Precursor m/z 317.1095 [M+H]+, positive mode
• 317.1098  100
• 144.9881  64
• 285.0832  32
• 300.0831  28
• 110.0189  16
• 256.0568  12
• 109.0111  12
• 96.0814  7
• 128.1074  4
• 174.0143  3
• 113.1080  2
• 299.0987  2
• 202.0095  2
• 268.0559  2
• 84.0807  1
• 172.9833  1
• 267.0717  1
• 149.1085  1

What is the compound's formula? C14H21ClN2O2S
Proposed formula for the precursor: C14H22ClN2O2S+
Loss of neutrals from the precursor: H3N (ammonia) to 300.0831; CH4O (methanol) to 285.0832
Proposed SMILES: COC1CCN(C(=O)C(C)c2ccc(Cl)s2)C(CN)C1
Instrument: Bruker timsTOF Pro 2
Collision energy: 20/40/60 eV combined
CCS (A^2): 176.5
